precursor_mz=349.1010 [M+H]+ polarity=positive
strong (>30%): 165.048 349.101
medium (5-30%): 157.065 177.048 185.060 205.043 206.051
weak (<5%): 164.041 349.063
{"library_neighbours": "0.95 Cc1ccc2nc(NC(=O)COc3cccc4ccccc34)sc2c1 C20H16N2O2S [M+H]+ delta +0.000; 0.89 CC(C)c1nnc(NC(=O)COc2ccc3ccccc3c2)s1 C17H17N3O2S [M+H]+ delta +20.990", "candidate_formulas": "C11H18FN6O2PS (+1.0 ppm), C20H16N2O2S (+1.4 ppm), C7H13ClF4N10 (-3.5 ppm), C19H21ClO2S (-3.9 ppm); 56 CHNOPSFCl formulas within 5 ppm", "formula": "C20H16N2O2S", "precursor_ion": "C20H17N2O2S+", "smiles": "Cc1cccc2sc(NC(=O)COc3ccc4ccccc4c3)nc12", "instrument": "Orbitrap ID-X", "collision_energy": "NCE 20%"}
